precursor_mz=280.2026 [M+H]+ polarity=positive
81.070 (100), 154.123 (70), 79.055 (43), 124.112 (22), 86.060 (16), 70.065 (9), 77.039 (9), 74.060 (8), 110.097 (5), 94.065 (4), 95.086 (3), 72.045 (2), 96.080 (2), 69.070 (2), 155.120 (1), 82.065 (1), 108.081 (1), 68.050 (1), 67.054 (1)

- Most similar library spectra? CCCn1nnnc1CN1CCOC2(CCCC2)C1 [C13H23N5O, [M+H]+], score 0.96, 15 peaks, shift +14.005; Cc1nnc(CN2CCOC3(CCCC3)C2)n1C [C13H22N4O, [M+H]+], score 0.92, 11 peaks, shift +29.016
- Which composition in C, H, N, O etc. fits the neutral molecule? C15H25N3O2
- Major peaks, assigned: 154.123 C9H16NO+, 124.112 C8H14N+, 86.060 C4H8NO+, 81.070 C6H9+, 79.055 C6H7+, 77.039 C6H5+, 74.060 C3H8NO+, 70.065 C4H8N+
- Proposed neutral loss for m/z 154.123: C6H10N2O
- Functional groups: tertiary amine, morpholine
- SMILES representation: CC(C)(C)c1nnc(CN2CCOC3(CCCC3)C2)o1
- Instrument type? Bruker timsTOF Pro 2
- Energy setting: 60 eV
- Collision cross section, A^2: 174.2
